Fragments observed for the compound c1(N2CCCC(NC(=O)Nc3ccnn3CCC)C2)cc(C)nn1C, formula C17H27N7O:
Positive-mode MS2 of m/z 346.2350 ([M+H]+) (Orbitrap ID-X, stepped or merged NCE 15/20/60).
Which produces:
S [over 30%]: [195.160 [C10H19N4+]	152.082 [C7H10N3O+]	110.035 [C4H4N3O+]]
M [5 to 30%]: [178.134 [C10H16N3+]	346.235 [C17H28N7O+]	221.140 [C11H17N4O+]	124.087 [C6H10N3+]	110.071 [C5H8N3+]]
